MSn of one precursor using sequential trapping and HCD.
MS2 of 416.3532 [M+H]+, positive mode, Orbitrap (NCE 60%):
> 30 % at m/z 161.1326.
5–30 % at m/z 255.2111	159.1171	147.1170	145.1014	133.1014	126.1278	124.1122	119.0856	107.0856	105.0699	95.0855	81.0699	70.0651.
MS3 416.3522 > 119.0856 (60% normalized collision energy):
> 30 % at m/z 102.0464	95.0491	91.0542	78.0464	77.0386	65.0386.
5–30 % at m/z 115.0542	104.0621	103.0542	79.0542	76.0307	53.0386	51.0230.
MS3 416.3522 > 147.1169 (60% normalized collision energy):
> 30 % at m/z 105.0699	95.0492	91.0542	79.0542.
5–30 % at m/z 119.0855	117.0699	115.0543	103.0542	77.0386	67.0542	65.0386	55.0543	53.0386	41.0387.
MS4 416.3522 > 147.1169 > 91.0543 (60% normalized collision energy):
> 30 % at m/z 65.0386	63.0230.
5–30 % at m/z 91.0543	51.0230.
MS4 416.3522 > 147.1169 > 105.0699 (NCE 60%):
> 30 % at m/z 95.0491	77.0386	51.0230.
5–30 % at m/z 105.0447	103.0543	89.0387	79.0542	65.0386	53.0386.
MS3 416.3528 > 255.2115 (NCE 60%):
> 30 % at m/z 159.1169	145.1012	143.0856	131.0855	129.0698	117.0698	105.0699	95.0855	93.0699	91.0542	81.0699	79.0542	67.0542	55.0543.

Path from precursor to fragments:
C27H46NO2+ -(C18H35NO2)-> C9H11+
C27H46NO2+ -(C16H31NO2)-> C11H15+ -(C4H8)-> C7H7+
C27H46NO2+ -(C16H31NO2)-> C11H15+ -(C3H6)-> C8H9+
C27H46NO2+ -(C8H19NO2)-> C19H27+
{"formula": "C27H45NO2", "name": "Tomatidine", "smiles": "CC1CCC2(NC1)OC1CC3C4CCC5CC(O)CCC5(C)C4CCC3(C)C1C2C", "main_genus": "Solanum"}
